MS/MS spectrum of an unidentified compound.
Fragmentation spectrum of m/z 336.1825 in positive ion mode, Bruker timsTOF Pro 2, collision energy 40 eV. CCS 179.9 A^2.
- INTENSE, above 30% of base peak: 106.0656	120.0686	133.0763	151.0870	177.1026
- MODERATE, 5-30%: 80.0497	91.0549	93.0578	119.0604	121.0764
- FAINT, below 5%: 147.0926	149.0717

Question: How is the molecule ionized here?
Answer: [M+H]+
Question: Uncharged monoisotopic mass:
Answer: 335.1746
Question: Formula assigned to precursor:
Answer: C19H22N5O+
Question: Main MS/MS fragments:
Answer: 177.1026 C10H13N2O+; 133.0763 C8H9N2+; 106.0656 C7H8N+
Question: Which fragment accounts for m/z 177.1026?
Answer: C10H13N2O+
Question: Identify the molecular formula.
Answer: C19H21N5O
Question: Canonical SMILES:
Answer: c1ccc(Cn2ncnc2C2COCCN2Cc2ccncc2)cc1
